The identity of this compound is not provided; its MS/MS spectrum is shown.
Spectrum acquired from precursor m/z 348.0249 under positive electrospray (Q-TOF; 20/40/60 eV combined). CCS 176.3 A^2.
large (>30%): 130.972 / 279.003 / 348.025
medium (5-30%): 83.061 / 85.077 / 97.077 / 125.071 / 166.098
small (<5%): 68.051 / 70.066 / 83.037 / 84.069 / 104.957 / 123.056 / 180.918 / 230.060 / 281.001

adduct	[M+H]+
formula	C12H14ClN3O3S2
smiles	C1CN(S(=O)(=O)c2ccc(Cl)s2)CCN1Cc1ccon1
